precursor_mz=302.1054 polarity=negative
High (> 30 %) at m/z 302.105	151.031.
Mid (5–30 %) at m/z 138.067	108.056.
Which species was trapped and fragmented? [M-H]-. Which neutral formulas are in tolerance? C11H18ClF4N3 (+0.5 ppm), C14H14FN5O2 (-1.6 ppm), C8H19ClFN5O4 (+5.7 ppm); 35 CHNOPSFCl formulas within 10 ppm. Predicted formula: C14H14FN5O2. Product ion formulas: 151.031 C7H4FN2O-; 138.067 C6H8N3O-; 108.056 C5H6N3-. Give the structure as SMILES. Fc1ccc2oc(NCC3CCOC3c3ncn[nH]3)nc2c1. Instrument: Bruker timsTOF Pro 2. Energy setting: stepped 20/40/60 eV. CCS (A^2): 179.2.
